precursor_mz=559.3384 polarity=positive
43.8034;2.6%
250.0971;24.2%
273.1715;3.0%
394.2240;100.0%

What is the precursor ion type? [M+H]+. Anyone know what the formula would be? C32H42N6O3. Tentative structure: Cc1ccc(CCCO)c(NCc2ccc3nc(NCCCN4CCOCC4)n(Cc4nc(C)ccc4O)c3c2)c1. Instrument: Orbitrap ID-X. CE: NCE 20%.
